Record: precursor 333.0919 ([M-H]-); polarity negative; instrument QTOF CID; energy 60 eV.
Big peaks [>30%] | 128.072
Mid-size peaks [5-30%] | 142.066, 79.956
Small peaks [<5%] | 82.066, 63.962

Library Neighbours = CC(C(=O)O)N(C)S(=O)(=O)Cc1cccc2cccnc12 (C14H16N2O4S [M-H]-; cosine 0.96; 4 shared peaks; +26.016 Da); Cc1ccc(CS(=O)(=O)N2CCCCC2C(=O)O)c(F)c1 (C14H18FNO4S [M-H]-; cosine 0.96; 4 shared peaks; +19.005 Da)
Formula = C16H18N2O4S
Smiles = CC1(C(=O)O)CCCN1S(=O)(=O)Cc1cccc2cccnc12
Name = 2-methyl-1-[(quinolin-8-yl)methanesulfonyl]pyrrolidine-2-carboxylic acid
